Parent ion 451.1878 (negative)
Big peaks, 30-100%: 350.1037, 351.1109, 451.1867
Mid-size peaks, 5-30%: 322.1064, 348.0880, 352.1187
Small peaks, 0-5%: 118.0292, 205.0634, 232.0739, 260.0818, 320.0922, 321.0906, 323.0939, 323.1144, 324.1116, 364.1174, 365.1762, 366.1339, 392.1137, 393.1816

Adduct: [M-H]-
Neutral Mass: 452.1961
Formula: C26H24N6O2
Class: Benzodiazines
Smiles: CC(C)NC(=O)COc1cccc(-c2nc(Nc3ccc4[nH]ncc4c3)c3ccccc3n2)c1
Instrument: Orbitrap ID-X
Collision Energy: merged NCE 20/45/60
